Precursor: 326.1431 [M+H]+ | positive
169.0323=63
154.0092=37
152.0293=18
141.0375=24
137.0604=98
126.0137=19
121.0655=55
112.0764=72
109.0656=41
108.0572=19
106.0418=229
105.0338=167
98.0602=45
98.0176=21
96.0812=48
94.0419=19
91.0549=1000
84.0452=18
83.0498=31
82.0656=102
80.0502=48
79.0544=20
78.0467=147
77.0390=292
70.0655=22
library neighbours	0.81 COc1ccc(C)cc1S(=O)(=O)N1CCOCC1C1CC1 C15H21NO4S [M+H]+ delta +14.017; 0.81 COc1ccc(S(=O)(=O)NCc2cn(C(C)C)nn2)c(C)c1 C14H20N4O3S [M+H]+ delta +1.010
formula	C16H23NO4S
fragments	106.0418 C7H6O+, 105.0338 C7H5O+, 91.0549 C7H7+, 78.0467 C6H6+, 77.0390 C6H5+
smiles	c1cc(OC)c(C)cc1S(=O)(=O)N(CC1CCOC1)C1CC1
instrument	Bruker timsTOF Pro 2
collision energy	60 eV
